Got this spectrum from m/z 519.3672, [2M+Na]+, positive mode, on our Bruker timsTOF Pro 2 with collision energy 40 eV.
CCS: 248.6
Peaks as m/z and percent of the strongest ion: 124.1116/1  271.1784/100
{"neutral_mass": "248.1889", "precursor_ion": "C30H48N4NaO2+", "fragments": "271.1784 C15H24N2NaO+", "formula": "C15H24N2O", "rdbe": "5", "groups": "urea", "smiles": "CCC1(NC(=O)NC2C3C4CCC(C4)C23)CCC1"}
